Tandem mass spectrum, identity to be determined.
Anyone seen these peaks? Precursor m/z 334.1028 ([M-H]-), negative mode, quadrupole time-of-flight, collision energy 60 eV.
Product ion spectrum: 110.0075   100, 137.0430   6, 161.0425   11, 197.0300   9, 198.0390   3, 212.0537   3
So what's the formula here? C19H17N3OS. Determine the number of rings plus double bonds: 13. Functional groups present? amide, benzene ring, pyridine. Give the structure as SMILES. Cc1ccc(Sc2ncccc2C(=O)Nc2ccncc2)cc1C.
